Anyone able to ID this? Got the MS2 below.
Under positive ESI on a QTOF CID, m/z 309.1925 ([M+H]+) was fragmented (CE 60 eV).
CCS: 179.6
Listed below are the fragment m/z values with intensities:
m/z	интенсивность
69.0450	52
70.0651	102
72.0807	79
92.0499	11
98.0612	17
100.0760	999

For [M+H]+ the neutral molecule weighs 309.1925 - 1.0073 = 308.1852.
Taking C15H24N4O3 from the 16 candidates at 10 ppm (+1.2 ppm error, RDBE 6).
MS2 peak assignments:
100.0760 C5H10NO+, loss of C10H15N3O2; methylene-morpholinium
72.0807 C4H10N+, loss of C11H15N3O3
70.0651 C4H8N+, loss of C11H17N3O3
69.0450 C3H5N2+, loss of C12H20N2O3
Formula C15H24N4O3 - structure O=C(CN1CCOCC1)NC1CC(Cn2ccnc2)CC1O.
